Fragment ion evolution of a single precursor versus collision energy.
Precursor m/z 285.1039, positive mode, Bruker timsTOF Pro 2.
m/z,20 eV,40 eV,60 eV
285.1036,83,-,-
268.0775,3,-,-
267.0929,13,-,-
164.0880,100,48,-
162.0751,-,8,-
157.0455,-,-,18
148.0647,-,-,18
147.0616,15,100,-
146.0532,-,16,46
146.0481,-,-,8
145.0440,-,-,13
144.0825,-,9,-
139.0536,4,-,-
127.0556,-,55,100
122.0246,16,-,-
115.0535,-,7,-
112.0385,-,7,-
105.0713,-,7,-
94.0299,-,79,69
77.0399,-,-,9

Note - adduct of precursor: [M+H-H2O]+
Molecular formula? C16H15FN2O3
Which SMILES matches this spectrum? O=C(c1ncccc1O)N1CC(O)CC1c1ccc(F)cc1
